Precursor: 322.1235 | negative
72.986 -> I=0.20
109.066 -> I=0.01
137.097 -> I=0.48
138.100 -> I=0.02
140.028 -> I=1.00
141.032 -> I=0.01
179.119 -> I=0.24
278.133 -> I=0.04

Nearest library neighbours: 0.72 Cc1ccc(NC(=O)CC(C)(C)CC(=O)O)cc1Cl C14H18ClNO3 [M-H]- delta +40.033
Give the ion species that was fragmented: [M-H]-
Neutral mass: 323.1304
Neutral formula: C15H21N3O3S
Which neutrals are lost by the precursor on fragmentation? CO2 (carbon dioxide) to 278.133
Q: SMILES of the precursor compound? O=C(O)CC1(CC(=O)Nc2nnc(C3CC3)s2)CCCCC1
Which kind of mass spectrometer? Bruker timsTOF Pro 2
Which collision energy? 40 eV
Collision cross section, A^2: 269.1
